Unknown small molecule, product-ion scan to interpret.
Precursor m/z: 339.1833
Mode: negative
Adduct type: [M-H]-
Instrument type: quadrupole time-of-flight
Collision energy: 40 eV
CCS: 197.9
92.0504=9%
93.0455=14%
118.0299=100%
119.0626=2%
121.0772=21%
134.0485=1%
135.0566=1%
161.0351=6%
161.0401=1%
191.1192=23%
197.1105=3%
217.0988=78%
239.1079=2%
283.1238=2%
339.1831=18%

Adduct [M-H]- -> M = 339.1833 + 1.0073 = 340.1906 Da
38 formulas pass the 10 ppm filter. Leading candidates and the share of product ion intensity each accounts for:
C12H24N10S -0.1 ppm, 100%
C19H24N4O2 +1.9 ppm, 100%
C14H25ClN8 +4.4 ppm, 99%
The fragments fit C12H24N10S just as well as C19H24N4O2, but the true formula is C19H24N4O2 (+1.9 ppm, RDBE 10).
Fragment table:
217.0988 C12H13N2O2-, loss of C7H10N2
191.1192 C11H15N2O-, loss of C8H8N2O
121.0772 C7H9N2-, loss of C12H14N2O2
118.0299 C7H4NO-, loss of C12H19N3O
93.0455 C5H5N2-, loss of C14H18N2O2
Q: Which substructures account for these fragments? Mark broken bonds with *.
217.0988 *C(=O)Nc1ccc(C(=O)NC(C)(C)C)cc1
191.1192 *Nc1ccc(C(=O)NC(C)(C)C)cc1
121.0772 *c1cnc(C)nc1CC
93.0455 *c1cnc(C)nc1*
Answer: C19H24N4O2, CCc1nc(C)ncc1C(=O)Nc1ccc(C(=O)NC(C)(C)C)cc1
